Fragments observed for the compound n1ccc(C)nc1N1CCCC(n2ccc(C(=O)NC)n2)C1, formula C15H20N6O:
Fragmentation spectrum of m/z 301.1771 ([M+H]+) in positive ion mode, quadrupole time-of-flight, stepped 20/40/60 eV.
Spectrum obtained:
large, >30%: 148.0876, 176.1190. medium, 5-30%: 93.0452, 122.0719, 301.1781. small, <5%: 110.0717, 134.0716.
